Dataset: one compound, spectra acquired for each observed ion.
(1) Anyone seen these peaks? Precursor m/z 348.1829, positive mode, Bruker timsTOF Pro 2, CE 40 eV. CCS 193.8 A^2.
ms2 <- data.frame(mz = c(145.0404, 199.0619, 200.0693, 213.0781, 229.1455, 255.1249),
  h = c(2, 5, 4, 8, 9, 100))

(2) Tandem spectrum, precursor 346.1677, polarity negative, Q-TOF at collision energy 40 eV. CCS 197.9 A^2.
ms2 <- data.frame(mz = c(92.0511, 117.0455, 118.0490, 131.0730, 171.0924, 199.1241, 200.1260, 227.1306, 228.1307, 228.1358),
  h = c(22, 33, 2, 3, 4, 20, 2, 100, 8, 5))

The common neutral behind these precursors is 347.1756 from 348.1829 as [M+H]+; 347.1750 from 346.1677 as [M-H]-.
Formula	C20H21N5O
Fragments	from the [M+H]+ precursor, 255.1249 C14H15N4O+, 229.1455 C13H17N4+, 213.0781 C11H9N4O+, 200.0693 C10H8N4O+, 199.0619 C10H7N4O+
Smiles	O=C(Nc1ccccc1)Nc1ccc(-c2nnc3n2CCCCC3)cc1
